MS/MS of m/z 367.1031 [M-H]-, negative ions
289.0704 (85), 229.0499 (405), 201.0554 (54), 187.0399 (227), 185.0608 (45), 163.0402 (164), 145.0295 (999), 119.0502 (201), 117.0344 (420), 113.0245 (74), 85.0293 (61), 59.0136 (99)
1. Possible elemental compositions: C17H19F2N2O3P (+0.7 ppm), C11H21FN6O3S2 (+0.9 ppm), C17H20O9 (-1.0 ppm), C18H24O4S2 (-3.3 ppm), C8H20ClF3N8OS (-4.8 ppm); 62 CHNOPSFCl formulas within 5 ppm
2. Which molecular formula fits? C17H20O9
3. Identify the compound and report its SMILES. CC(=O)OC1C(O)C(CO)OC(O)C1OC(=O)C=Cc1ccc(O)cc1
4. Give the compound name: [4-acetyloxy-2,5-dihydroxy-6-(hydroxymethyl)oxan-3-yl] (E)-3-(4-hydroxyphenyl)prop-2-enoate
5. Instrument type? Orbitrap ID-X
6. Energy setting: stepped or merged NCE 20/30/60
